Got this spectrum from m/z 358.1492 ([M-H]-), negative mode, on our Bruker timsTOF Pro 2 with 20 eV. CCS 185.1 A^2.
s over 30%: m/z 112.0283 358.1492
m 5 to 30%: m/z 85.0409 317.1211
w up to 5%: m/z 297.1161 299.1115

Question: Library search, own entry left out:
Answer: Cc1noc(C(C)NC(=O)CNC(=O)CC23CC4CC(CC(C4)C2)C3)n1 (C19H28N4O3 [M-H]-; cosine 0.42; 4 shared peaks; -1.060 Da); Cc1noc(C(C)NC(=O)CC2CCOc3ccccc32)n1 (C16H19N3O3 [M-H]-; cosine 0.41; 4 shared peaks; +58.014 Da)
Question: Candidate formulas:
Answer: C13H25N7OS2 (+0.8 ppm), C15H20F3N5O2 (-1.2 ppm), C14H30ClNO5S (+8.8 ppm); 62 CHNOPSFCl formulas within 10 ppm
Question: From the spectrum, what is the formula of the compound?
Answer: C15H20F3N5O2
Question: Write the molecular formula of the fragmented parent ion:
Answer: C15H19F3N5O2-
Question: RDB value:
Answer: 7
Question: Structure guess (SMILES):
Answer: Cc1noc(C(C)NC(=O)C(C)c2c(C)nn(CC(F)(F)F)c2C)n1
